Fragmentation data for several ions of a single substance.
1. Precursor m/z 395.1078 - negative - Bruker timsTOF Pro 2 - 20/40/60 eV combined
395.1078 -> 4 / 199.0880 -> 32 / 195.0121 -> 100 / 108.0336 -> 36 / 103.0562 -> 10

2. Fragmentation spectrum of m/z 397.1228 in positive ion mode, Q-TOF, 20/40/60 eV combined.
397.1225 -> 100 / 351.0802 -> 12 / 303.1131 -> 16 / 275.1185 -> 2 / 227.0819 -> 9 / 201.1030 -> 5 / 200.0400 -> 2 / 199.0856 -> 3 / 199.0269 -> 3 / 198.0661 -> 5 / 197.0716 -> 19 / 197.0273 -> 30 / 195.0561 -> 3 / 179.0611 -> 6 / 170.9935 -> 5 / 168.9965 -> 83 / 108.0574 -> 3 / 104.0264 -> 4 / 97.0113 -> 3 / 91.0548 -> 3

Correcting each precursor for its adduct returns 396.1151 from 395.1078 as [M-H]-, 396.1155 from 397.1228 as [M+H]+.
formula: C21H20N2O4S
fragments: from the [M-H]- precursor, 199.0880 C12H11N2O-, 195.0121 C9H7O3S-, 108.0336 C5H4N2O-
smiles: O(c1ccc(C)cc1)c1ccc(NC(=O)c2ccccc2S(=O)(=O)CC)cn1
